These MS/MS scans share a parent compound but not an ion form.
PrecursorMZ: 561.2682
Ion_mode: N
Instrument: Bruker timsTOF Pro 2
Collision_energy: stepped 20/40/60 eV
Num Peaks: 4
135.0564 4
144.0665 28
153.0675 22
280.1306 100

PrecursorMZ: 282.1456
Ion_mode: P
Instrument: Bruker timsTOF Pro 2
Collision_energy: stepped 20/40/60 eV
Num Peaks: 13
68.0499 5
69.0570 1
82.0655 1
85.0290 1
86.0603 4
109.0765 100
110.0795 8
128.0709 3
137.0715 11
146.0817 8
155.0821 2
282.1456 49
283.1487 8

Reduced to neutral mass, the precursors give 281.1377 from 561.2682 as [2M-H]-; 281.1383 from 282.1456 as [M+H]+.
{"formula": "C13H19N3O4", "fragments": "from the [2M-H]- precursor, 280.1306 C13H18N3O4-, 144.0665 C6H10NO3-, 135.0564 C7H7N2O-", "smiles": "Cc1n[nH]c(C)c1CC(=O)N1CCOC(CC(=O)O)C1"}
